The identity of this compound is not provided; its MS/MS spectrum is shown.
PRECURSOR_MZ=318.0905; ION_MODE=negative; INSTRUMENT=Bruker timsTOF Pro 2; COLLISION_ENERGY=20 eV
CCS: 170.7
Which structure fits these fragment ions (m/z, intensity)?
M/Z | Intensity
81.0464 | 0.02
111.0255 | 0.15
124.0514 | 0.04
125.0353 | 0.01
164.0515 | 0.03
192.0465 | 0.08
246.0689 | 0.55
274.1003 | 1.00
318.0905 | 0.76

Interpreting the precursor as [M-H]- gives M = 318.0905 + 1.0073, i.e. 319.0978 Da.
Formula: C15H14FN3O4, +3.0 ppm, RDBE 10 (one of 62 candidates at 10 ppm).
Subformula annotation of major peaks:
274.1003 C14H13FN3O2-, loss of carbon dioxide (CO2)
246.0689 C12H9FN3O2-, loss of C3H4O2
192.0465 C10H7FNO2-, loss of C5H6N2O2
124.0514 C5H6N3O-, loss of C10H7FO3
111.0255 C6H4FO-, loss of C9H9N3O3
Give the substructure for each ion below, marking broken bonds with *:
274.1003 *c1cnn(C)c1C(=O)NC1CCOc2ccc(F)cc21
192.0465 *C(=O)NC1CCOc2ccc(F)cc21
124.0514 *NC(=O)c1c(*)cnn1C
111.0255 *Oc1ccc(F)cc1*
Hence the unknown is Cn1ncc(C(=O)O)c1C(=O)NC1CCOc2ccc(F)cc21, corresponding to C15H14FN3O4.
